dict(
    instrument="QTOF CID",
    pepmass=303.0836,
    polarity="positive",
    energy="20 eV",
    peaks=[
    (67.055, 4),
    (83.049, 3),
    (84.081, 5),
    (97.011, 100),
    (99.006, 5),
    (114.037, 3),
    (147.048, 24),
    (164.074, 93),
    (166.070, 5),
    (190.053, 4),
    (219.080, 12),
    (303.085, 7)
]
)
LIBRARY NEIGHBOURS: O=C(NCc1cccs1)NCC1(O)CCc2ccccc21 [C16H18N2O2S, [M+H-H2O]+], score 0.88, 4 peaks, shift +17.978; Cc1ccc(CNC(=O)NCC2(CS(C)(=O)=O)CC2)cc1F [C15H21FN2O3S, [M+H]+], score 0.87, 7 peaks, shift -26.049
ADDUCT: [M+H]+
CANDIDATE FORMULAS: C12H15F5OS (-0.2 ppm), C12H18N2O3S2 (+1.5 ppm), C11H20ClFO4S (+2.8 ppm), C17H12F2O3 (+2.9 ppm), C10H20FO5PS (+3.4 ppm); 59 CHNOPSFCl formulas within 10 ppm
FORMULA: C12H18N2O3S2
SMILES: CS(=O)(=O)CC1(CNC(=O)NCc2cccs2)CC1
